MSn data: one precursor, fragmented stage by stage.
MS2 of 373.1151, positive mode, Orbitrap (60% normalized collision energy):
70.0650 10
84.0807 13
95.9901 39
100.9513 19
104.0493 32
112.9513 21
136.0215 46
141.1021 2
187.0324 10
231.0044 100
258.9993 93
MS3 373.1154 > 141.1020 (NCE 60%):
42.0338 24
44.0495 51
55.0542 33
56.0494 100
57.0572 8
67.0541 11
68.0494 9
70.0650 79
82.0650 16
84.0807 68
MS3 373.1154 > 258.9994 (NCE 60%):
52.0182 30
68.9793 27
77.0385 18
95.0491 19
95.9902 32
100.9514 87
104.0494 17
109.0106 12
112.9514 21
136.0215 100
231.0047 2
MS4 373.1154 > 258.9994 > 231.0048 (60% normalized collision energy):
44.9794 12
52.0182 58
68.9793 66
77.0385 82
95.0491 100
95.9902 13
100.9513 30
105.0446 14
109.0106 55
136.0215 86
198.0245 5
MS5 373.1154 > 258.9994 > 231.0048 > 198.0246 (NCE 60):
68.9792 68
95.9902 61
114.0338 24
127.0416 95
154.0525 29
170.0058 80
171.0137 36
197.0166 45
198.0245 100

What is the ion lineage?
C18H21N4OS2+ -(C11H8N2S2)-> C7H13N2O+
C18H21N4OS2+ -(C6H14N2)-> C12H7N2OS2+ -(CO)-> C11H7N2S2+ -(HS)-> C11H6N2S+
Question: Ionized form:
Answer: [M+H]+
Question: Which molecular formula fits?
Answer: C18H20N4OS2
Question: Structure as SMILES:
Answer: CNC1CCCN(C(=O)c2cc3sc(Nc4ccccc4)nc3s2)C1
